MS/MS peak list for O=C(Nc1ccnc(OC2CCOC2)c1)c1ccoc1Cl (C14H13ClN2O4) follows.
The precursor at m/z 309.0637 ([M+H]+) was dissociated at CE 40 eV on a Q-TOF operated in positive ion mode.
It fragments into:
strong (>30%): 112.040 [C5H6NO2+] 128.974 [C5H2ClO2+]
medium (5-30%): 94.029 [C5H4NO+] 175.050 [C9H7N2O2+] 203.046 [C10H7N2O3+] 239.022 [C10H8ClN2O3+]
weak (<5%): 86.964 111.056 [C5H7N2O+] 127.990 [C5H3ClNO+] 137.035 [C6H5N2O2+] 185.035 [C10H5N2O2+]
Collision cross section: 168.9
